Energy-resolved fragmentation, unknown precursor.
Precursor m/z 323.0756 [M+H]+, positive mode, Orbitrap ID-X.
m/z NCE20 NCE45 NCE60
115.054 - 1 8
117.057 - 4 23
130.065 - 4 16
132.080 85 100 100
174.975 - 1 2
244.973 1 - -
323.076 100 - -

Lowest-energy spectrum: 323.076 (C16H14ClF2N2O+) on top. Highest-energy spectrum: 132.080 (C9H10N+) on top.
FRAGMENTS: 132.080 C9H10N+, 130.065 C9H8N+, 117.057 C8H7N+
FORMULA: C16H13ClF2N2O
SMILES: C1Cc2ncccc2CC1NC(=O)c1cc(F)c(Cl)cc1F
